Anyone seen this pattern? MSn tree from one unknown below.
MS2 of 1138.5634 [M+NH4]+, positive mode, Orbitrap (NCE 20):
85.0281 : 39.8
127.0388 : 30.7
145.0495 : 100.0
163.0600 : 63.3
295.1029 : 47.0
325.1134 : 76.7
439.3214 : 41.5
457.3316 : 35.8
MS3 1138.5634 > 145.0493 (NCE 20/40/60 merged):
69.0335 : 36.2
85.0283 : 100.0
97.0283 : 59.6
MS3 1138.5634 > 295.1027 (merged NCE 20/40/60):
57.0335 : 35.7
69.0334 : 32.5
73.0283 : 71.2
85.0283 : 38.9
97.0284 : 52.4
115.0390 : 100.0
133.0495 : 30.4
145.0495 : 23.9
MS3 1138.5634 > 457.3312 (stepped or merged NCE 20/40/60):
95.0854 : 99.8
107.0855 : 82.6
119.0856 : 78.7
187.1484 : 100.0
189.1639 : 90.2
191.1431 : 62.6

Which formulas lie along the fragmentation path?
C53H88NO25+ -(C47H79NO21)-> C6H9O4+
{"formula": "C53H84O25", "smiles": "CC1(C)CCC2(C(=O)OC3OC(COC4OC(CO)C(O)C(O)C4O)C(O)C(OC4OC(CO)C(O)C(O)C4O)C3O)C(O)CC3(C)C(=CCC4C5(C)CCC(OC6OCC(O)C(O)C6O)C(C)(C(=O)O)C5CCC43C)C2C1", "name": "Saponarioside G", "main_family": "Caryophyllaceae"}
